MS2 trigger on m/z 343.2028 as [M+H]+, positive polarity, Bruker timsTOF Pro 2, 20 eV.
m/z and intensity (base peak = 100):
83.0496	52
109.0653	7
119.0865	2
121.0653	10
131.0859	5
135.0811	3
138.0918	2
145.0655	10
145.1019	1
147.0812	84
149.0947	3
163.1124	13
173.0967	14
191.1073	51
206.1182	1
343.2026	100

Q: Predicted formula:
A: C20H26N2O3
Q: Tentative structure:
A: c1ccc(OCC2CCCO2)c(CNCc2noc3c2CCCC3)c1
Q: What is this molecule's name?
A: ({2-[(oxolan-2-yl)methoxy]phenyl}methyl)[(4,5,6,7-tetrahydro-1,2-benzoxazol-3-yl)methyl]amine
